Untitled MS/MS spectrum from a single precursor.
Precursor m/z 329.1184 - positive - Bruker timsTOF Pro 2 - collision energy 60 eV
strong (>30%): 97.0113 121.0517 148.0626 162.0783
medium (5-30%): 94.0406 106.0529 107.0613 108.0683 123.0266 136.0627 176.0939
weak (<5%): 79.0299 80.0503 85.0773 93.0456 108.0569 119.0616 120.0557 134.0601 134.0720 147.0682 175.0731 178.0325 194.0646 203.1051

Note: [M+H]+ assumed; M = 329.1184 - 1.0073 = 328.1111 Da.
Mass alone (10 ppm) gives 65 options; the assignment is C15H16N6OS, error +1.5 ppm, RDBE 11.
Which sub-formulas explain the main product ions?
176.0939 C8H10N5+, loss of C7H7NOS
162.0783 C7H8N5+, loss of C8H9NOS
148.0626 C6H6N5+, loss of C9H11NOS
121.0517 C5H5N4+, loss of C10H12N2OS
97.0113 C5H5S+, loss of C10H12N6O
Fragmentation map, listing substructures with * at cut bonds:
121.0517 *c1ccc2nncn2n1
97.0113 *Cc1cccs1
Everything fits 2-(thiophen-2-yl)-1-(4-{[1,2,4]triazolo[4,3-b]pyridazin-6-yl}piperazin-1-yl)ethan-1-one, C15H16N6OS, SMILES O=C(Cc1cccs1)N1CCN(c2ccc3nncn3n2)CC1.
Remember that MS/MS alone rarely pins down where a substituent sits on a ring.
